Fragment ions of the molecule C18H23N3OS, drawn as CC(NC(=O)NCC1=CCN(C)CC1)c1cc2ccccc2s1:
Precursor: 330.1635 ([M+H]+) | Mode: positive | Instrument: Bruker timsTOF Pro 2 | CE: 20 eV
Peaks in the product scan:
Ion m/z | rel. int.
84.0811 | 5
127.0871 | 18
153.1030 | 14
161.0426 | 100
163.0396 | 5
170.1292 | 31
287.1220 | 29
330.1640 | 53
CCS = 170.2
